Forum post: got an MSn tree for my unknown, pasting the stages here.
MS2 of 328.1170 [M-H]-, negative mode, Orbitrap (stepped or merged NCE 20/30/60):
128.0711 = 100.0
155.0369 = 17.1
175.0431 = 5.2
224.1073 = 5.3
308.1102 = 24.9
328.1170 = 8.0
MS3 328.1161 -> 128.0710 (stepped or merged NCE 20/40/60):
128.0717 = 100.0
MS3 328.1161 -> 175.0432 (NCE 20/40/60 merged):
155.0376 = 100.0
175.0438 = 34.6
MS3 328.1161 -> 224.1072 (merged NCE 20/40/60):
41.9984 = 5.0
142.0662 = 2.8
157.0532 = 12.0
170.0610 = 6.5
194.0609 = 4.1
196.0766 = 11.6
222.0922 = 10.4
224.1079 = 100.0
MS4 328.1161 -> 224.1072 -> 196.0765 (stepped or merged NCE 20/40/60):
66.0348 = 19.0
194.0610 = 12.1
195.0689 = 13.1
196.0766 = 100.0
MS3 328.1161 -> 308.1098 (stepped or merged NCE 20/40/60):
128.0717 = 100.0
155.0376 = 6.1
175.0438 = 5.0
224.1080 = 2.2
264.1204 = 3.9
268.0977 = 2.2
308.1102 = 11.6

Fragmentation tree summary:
C16H17F3NO3- -(C10H7F3O)-> C6H10NO2-
C16H17F3NO3- -(CH3F3O2)-> C15H14NO- -(C2H4)-> C13H10NO-
C16H17F3NO3- -(FH)-> C16H16F2NO3-
Question: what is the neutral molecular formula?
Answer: C16H18F3NO3
Question: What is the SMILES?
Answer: C1CCN(C(=O)CC(c2ccccc2)C(F)(F)F)CC1C(=O)O
